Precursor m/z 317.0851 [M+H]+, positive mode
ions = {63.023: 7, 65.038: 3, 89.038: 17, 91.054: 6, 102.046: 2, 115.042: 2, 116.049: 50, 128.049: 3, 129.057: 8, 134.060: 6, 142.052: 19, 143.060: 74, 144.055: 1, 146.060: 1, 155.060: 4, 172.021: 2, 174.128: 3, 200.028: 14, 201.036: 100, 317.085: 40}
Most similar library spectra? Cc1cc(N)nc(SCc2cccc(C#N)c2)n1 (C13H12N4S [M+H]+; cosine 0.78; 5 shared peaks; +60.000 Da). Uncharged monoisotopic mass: 316.0783. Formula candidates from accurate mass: C14H17FO5S (-0.8 ppm), C18H12N4S (-1.4 ppm), C9H20N2O6S2 (+4.9 ppm); 30 CHNOPSFCl formulas within 5 ppm. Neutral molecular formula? C18H12N4S. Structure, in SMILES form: N#Cc1ccccc1CSc1nnc2ccc3ccccc3n12. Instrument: Orbitrap ID-X, MSn scans merged into one pseudo-MS2. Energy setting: NCE 20/40/45/60 merged.
